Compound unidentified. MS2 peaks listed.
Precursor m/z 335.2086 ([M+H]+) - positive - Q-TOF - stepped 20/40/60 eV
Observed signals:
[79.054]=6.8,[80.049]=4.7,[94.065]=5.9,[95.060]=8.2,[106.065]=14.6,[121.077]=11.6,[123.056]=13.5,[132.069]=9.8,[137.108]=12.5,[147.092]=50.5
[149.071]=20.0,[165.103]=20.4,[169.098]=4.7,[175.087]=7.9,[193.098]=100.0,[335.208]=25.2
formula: C17H26N4O3
name: N-methyl-1-[1-methyl-3-(oxan-4-yl)-1H-pyrazole-4-carbonyl]piperidine-3-carboxamide
smiles: CNC(=O)C1CCCN(C(=O)c2cn(C)nc2C2CCOCC2)C1
